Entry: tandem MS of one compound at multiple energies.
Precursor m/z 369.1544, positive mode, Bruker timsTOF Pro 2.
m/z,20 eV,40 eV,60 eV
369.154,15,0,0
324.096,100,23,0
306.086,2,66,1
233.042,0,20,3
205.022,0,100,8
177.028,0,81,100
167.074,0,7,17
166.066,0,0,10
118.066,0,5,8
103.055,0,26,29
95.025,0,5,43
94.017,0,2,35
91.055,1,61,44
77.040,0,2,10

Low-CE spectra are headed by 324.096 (C15H13F3N3O2+); high-CE spectra are headed by 177.028 (C6H4F3N2O+).
1. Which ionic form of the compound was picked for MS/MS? [M+H]+
2. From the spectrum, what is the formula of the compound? C17H19F3N4O2
3. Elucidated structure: CN(C)C(CNC(=O)c1ccc(OCC(F)(F)F)nn1)c1ccccc1
4. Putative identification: N-[2-(dimethylamino)-2-phenylethyl]-6-(2,2,2-trifluoroethoxy)pyridazine-3-carboxamide
